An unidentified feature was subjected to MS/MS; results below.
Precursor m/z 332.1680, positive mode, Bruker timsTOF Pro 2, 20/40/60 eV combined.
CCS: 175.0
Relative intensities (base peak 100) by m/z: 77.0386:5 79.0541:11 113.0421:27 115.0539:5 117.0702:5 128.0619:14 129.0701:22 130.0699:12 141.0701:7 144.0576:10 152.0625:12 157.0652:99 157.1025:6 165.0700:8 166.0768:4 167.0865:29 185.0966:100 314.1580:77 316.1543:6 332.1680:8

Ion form [M+H]+; neutral M computed as 332.1680 - 1.0073 = 331.1607.
Formula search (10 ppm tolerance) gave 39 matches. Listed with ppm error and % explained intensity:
C19H25NO2S +0.4 ppm, 94%
C9H23F2N7O2S +1.6 ppm, 85%
C10H22N9O2P -8.1 ppm, 74%
Most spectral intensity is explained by C19H25NO2S; it sits at +0.4 ppm with RDBE 8.
Observed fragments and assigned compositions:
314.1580 C19H24NOS+, loss of water (H2O)
185.0966 C13H13O+, loss of C6H13NOS
167.0865 C13H11+, loss of C6H15NO2S
157.0652 C11H9O+, loss of C8H17NOS
129.0701 C10H9+, loss of C9H17NO2S
128.0619 C10H8+, loss of C9H18NO2S
113.0421 C6H9S+, loss of C13H17NO2
Structure: O=C(NCC1(O)CCSCC1)C1CC12CCCc1ccccc12 (C19H25NO2S).
